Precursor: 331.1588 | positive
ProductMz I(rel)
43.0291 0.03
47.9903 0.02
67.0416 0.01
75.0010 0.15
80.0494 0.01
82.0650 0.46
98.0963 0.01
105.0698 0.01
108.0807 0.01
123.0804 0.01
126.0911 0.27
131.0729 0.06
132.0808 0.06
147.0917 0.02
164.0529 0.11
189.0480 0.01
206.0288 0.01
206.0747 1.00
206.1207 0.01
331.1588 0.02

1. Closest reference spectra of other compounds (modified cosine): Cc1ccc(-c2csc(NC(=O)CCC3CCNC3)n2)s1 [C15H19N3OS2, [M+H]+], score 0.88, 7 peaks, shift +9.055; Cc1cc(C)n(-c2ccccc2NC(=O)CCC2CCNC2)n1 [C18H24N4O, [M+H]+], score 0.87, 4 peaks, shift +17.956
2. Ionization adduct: [M+H]+
3. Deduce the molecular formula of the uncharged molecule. C17H22N4OS
4. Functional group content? amide; secondary amine; benzene ring; pyrrolidine
5. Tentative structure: C1CC(CCC(=O)Nc2nnc(-c3cc(C)cc(C)c3)s2)CN1
6. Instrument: Orbitrap ID-X
7. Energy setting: stepped or merged NCE 15/20/60
